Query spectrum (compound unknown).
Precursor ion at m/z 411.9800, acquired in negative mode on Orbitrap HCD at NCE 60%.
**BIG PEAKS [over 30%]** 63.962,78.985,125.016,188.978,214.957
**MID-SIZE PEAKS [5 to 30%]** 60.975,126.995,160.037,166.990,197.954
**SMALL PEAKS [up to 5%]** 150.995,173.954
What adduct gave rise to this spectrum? [M+Cl]-
How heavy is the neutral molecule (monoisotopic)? 377.0100
Precursor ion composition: C15H11Cl2F3NO3S-
Main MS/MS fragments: 214.957 C8H4ClO3S-; 188.978 C7H6ClO2S-; 160.037 C7H5F3N-; 78.985 CH3O2S-; 63.962 O2S-; 60.975 CHOS-
Determine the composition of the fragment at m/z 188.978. C7H6ClO2S-
Seeing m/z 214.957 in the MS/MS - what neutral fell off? C7H7ClF3N
What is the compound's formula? C15H11ClF3NO3S
Anyone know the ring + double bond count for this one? 9
Functional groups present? amide, benzene ring, trifluoromethyl, aryl chloride
In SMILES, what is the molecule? c1cc(C(F)(F)F)ccc1NC(=O)CS(=O)(=O)c1ccc(Cl)cc1
